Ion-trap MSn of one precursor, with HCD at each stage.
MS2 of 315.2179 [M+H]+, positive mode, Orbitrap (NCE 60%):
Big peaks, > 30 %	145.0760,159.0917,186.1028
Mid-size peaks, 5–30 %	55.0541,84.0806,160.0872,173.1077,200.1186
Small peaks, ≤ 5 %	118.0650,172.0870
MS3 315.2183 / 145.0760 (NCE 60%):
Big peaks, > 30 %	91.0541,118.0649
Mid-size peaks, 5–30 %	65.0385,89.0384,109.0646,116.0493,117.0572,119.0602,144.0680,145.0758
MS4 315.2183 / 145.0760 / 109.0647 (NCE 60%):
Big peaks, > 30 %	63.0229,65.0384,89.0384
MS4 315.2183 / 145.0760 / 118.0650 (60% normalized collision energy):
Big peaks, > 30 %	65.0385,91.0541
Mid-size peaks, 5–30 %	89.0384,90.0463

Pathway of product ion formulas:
C18H27N4O+, minus C9H18N2O gives C9H9N2+, minus CHN gives C8H8N+
1. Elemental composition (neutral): C18H26N4O
2. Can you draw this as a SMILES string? C1CN(CC(C)(C)O)CC(C)N1c1ncnc2ccc(C)cc12
